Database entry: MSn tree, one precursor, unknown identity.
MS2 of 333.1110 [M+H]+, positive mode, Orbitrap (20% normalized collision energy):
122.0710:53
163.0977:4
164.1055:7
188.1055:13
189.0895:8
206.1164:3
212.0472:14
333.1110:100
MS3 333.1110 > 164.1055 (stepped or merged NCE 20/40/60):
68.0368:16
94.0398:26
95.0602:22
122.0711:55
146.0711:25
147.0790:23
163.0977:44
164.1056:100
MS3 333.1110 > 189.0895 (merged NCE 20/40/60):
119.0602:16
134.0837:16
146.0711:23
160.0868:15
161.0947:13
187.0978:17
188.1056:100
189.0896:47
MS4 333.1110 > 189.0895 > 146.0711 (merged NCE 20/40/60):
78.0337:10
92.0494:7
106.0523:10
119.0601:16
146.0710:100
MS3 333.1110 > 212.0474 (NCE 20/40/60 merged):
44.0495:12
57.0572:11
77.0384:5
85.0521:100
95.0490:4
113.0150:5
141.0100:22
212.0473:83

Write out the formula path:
C16H18ClN4O2+ -(C8H6ClO2)-> C8H12N4+
C16H18ClN4O2+ -(C6H7N3)-> C10H11ClNO2+
FORMULA: C16H17ClN4O2
SMILES: Cc1cc2n(CCNC(=O)COc3ccc(Cl)cc3)ccn2n1
